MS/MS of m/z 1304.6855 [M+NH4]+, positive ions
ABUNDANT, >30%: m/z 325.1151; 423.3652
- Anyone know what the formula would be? C60H102O29
- Precursor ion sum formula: C60H106NO29+
- Identity: Isomogroside V
- Compound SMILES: CC(CCC(OC1OC(COC2OC(CO)C(O)C(O)C2O)C(O)C(O)C1OC1OC(CO)C(O)C(O)C1O)C(C)(C)O)C1CCC2(C)C3CC=C4C(CCC(OC5OC(CO)C(OC6OC(CO)C(O)C(O)C6O)C(O)C5O)C4(C)C)C3(C)C(O)CC12C
- MS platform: Orbitrap ID-X
- Collision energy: NCE 20
